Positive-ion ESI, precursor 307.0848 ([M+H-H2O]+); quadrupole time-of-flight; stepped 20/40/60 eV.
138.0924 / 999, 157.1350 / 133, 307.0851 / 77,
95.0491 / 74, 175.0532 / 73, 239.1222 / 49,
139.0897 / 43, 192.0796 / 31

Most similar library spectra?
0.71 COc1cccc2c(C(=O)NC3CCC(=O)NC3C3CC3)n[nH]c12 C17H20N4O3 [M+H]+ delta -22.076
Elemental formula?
C15H17ClN2O4
Detected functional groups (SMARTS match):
amide; alcohol; benzene ring; aryl chloride
Resolved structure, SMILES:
O=C(CCn1c(=O)oc2cc(Cl)ccc21)N(CCO)C1CC1
Assigned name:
3-(6-chloro-2-oxo-2,3-dihydro-1,3-benzoxazol-3-yl)-N-cyclopropyl-N-(2-hydroxyethyl)propanamide
